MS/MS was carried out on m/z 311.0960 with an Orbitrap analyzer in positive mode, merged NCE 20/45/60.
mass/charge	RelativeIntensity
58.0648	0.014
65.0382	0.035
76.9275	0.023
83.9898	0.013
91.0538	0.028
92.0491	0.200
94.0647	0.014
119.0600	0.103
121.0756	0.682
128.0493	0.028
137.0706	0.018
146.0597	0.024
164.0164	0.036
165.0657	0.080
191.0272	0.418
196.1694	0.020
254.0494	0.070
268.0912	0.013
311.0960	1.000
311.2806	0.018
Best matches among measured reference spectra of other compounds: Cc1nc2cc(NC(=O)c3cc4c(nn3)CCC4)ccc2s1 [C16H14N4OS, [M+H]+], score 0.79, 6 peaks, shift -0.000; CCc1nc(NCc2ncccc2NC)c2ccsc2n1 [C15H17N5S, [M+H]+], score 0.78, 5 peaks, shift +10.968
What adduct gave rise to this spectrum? [M+H]+
MolecularFormula: C16H14N4OS
Groups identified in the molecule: amide; benzene ring; thiazole
Structure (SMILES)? Cc1cccc2sc(NC(=O)c3cc4c(nn3)CCC4)nc12
